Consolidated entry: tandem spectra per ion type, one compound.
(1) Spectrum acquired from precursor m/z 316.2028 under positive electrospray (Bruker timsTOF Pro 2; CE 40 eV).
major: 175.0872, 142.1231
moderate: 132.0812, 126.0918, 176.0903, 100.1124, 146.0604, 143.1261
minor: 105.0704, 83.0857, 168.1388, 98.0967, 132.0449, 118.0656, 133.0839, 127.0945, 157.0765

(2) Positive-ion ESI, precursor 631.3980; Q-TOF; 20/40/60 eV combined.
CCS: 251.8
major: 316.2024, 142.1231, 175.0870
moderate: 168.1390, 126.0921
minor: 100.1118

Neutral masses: 315.1955 from 316.2028 as [M+H]+; 315.1954 from 631.3980 as [2M+H]+.
{"formula": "C18H25N3O2", "fragments": "from the [M+H]+ precursor, 175.0872 C10H11N2O+, 142.1231 C8H16NO+, 132.0812 C9H10N+, 126.0918 C7H12NO+, 100.1124 C6H14N+", "smiles": "CC(CC(=O)N1CCCCCC1)Nc1ccc2c(c1)C(=O)NC2"}
